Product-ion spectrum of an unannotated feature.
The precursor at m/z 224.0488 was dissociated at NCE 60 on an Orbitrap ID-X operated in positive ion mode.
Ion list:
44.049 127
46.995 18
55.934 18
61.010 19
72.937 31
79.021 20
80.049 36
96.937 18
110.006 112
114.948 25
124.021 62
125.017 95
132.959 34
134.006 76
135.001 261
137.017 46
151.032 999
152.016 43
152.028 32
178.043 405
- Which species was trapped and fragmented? [M+H]+
- What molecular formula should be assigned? C9H9N3O2S
- Suggested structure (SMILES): CC(Nc1ncnc2sccc12)C(=O)O
